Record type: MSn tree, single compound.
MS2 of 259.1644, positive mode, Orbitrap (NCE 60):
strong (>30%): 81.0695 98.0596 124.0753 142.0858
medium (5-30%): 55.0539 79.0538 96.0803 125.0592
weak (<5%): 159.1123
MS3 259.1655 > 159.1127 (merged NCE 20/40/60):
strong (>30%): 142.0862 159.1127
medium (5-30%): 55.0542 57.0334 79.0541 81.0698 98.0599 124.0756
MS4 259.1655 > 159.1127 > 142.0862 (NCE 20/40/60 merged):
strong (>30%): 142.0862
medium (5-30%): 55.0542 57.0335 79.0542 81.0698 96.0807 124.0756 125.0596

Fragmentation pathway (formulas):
C12H23N2O4+ -(C5H8O2)-> C7H15N2O2+ -(H3N)-> C7H12NO2+
1. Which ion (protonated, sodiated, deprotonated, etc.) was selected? [M+H]+
2. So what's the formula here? C12H22N2O4
3. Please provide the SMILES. CC(C)(C)OC(=O)NC(CO)CC1CCNC1=O
